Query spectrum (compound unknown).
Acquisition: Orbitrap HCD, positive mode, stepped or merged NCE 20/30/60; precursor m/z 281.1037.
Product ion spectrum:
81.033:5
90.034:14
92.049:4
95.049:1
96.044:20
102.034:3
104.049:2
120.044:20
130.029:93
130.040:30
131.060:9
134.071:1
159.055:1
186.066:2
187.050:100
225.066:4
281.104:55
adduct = [M+H]+
formula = C15H12N4O2
smiles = Cc1noc(-c2ccccc2C(=O)Nc2ccncc2)n1
